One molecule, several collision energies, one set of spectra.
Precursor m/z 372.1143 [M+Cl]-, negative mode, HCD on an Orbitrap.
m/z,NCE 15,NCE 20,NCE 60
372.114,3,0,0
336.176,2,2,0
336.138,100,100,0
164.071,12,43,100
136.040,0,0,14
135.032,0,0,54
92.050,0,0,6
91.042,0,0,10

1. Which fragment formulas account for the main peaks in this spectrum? 336.138 C16H22N3O3S-; 136.040 C7H6NO2-
2. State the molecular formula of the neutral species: C16H23N3O3S
3. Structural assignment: C1COCCN1CCNC(=S)Nc1ccc(C(=O)OCC)cc1
